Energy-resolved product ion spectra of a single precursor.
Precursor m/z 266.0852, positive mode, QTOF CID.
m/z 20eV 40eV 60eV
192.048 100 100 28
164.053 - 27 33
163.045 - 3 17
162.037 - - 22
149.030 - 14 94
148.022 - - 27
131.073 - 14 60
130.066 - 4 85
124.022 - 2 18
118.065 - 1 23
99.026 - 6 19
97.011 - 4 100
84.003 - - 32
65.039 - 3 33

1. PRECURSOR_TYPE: [M+H]+
2. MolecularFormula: C13H15NO3S
3. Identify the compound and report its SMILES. CCOC(=O)C(C)(C)c1csc(-c2ccco2)n1
